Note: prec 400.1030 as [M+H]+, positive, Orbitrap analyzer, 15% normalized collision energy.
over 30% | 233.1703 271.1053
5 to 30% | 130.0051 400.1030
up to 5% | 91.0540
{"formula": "C18H17ClF3N3O2", "precursor_ion": "C18H18ClF3N3O2+", "fragments": "271.1053 C13H14F3N2O+, 130.0051 C5H5ClNO+", "groups": "amide, pyridine, piperidine, trifluoromethyl, aryl chloride", "smiles": "O=C(c1ccc(C(F)(F)F)nc1)N1CCC(COc2ccncc2Cl)CC1", "name": "5-(4-{[(3-chloropyridin-4-yl)oxy]methyl}piperidine-1-carbonyl)-2-(trifluoromethyl)pyridine"}
